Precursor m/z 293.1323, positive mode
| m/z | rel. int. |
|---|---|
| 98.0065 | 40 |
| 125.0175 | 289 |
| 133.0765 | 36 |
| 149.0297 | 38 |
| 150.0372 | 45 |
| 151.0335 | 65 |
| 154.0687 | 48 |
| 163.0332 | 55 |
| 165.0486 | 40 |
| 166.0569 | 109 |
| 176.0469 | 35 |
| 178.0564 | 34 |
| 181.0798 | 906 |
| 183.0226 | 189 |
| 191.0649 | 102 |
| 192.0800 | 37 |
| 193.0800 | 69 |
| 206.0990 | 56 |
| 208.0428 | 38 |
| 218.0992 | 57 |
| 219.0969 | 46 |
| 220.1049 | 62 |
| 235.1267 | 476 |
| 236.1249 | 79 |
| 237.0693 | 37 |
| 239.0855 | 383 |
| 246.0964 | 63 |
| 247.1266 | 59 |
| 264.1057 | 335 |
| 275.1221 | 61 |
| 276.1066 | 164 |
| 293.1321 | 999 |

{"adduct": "[M+H]+", "formula": "C15H20N2O2S", "fragments": "264.1057 C14H18NO2S+, 239.0855 C11H15N2O2S+, 235.1267 C13H19N2S+, 181.0798 C9H13N2S+, 125.0175 C5H5N2S+", "smiles": "CC(C)(C)c1cc(NC(=O)COCC2CC2)c(C#N)s1", "instrument": "Bruker timsTOF Pro 2", "collision_energy": "stepped 20/40/60 eV", "ccs": "175.1"}
